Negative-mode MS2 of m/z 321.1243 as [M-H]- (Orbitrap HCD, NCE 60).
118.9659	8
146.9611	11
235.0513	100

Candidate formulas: C19H18N2O3 (-0.5 ppm), C9H16F2N8O3 (+0.7 ppm), C15H22F3O2P (+1.9 ppm), C12H18N8OS (-2.6 ppm), C13H19N6O2P (+2.7 ppm); 25 CHNOPSFCl formulas within 5 ppm. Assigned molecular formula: C19H18N2O3. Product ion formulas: 235.0513 C14H7N2O2-. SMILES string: N#Cc1ccccc1NC(=O)c1ccc(OCC2CCCO2)cc1.
